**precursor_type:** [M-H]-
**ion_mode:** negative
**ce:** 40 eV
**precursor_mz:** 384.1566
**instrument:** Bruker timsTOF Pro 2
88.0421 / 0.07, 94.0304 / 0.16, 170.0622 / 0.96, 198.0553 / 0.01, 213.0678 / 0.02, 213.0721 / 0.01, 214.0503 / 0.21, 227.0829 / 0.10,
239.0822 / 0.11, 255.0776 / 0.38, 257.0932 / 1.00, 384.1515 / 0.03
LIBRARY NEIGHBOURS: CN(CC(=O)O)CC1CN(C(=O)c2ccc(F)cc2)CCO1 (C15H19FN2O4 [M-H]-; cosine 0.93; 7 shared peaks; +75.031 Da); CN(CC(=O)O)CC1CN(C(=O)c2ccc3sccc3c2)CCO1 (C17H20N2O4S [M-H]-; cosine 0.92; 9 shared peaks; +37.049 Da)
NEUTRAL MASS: 385.1638
FORMULA: C20H23N3O5
SMILES: O(c1ccc(C(=O)N2CCOC(CN(C)CC(=O)O)C2)cc1)c1cccnc1
